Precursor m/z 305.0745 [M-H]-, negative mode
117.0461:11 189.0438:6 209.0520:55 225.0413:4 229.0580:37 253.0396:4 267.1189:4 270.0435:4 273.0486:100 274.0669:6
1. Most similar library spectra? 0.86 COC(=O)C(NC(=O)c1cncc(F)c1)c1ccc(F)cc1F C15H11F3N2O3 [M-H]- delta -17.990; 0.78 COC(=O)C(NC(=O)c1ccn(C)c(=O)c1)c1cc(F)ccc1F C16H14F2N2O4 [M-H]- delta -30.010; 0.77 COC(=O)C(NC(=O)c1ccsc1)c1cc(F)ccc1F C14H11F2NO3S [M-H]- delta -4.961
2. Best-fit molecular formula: C15H12F2N2O3
3. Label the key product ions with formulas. 273.0486 C14H7F2N2O2-, 253.0396 C14H6FN2O2-, 229.0580 C13H7F2N2-, 209.0520 C13H6FN2-, 117.0461 C7H5N2-
4. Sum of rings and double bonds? 10
5. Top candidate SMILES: COC(=O)C(NC(=O)c1ccncc1)c1cc(F)ccc1F
6. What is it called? methyl 2-(2,5-difluorophenyl)-2-[(pyridin-4-yl)formamido]acetate
7. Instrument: Bruker timsTOF Pro 2
8. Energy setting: stepped 20/40/60 eV
9. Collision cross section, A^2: 177.2
